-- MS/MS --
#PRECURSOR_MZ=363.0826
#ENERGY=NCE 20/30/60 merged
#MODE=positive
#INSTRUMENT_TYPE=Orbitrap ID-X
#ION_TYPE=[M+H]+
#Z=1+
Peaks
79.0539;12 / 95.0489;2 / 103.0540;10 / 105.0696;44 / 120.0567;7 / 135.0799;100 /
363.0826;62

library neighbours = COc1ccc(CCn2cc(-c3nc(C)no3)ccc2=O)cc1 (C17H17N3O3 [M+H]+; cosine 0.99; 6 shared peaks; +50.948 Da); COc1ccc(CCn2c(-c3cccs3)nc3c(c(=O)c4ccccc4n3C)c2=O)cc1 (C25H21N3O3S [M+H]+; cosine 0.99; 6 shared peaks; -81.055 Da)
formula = C17H18N2O3S2
rdbe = 10
smiles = c12nc(NCCc3ccc(OC)cc3)sc1cccc2S(C)(=O)=O
name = 4-methanesulfonyl-N-[2-(4-methoxyphenyl)ethyl]-1,3-benzothiazol-2-amine
